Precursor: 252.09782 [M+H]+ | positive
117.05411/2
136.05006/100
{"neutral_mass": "251.0906", "candidate_formulas": "C11H13N3O4 (-0.2 ppm), C9H15F2N3OS (+0.6 ppm), C11H19ClFNS (-2.1 ppm), C8H14FN3O5 (-4.8 ppm), C6H13F4N3O3 (+4.9 ppm); 6 CHNOPSFCl formulas within 5 ppm", "formula": "C11H13N3O4", "fragments": "136.05006 C6H6N3O+", "smiles": "C#Cc1cn(C2CC(O)C(CO)O2)c(=O)nc1N", "name": "5-Ethynyl-2'-deoxycytidine", "instrument": "Orbitrap ID-X", "collision_energy": "NCE 15"}
